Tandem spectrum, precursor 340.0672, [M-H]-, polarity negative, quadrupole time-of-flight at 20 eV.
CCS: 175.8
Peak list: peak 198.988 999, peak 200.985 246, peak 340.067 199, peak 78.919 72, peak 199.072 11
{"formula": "C14H20BrN3O2", "precursor_ion": "C14H19BrN3O2-", "fragments": "198.988 C7H8BrN2-, 78.919 Br-", "diagnostic_ions": "78.919 = bromide", "smiles": "O1CCCC(C)(NC(=O)Nc2cnc(C)c(Br)c2C)C1", "name": "3-(5-bromo-4,6-dimethylpyridin-3-yl)-1-(3-methyloxan-3-yl)urea"}
